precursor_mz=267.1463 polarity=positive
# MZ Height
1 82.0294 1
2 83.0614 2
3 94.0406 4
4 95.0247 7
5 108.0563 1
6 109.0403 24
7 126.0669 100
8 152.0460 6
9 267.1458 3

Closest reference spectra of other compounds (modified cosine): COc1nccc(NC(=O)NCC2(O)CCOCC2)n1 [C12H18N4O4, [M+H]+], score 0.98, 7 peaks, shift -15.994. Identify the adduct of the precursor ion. [M+H]+. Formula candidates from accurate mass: C11H23ClN2O3 (-2.6 ppm), C12H18N4O3 (+4.3 ppm), C10H20F2N4S (+5.1 ppm), C9H22N4O3S (-8.4 ppm), C7H16F2N8O (-9.4 ppm); 12 CHNOPSFCl formulas within 10 ppm. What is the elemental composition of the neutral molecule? C12H18N4O3. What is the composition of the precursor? C12H19N4O3+. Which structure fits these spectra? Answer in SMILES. COc1nccc(NC(=O)NCC2CCOCC2)n1. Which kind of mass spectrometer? Bruker timsTOF Pro 2. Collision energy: 20/40/60 eV combined.
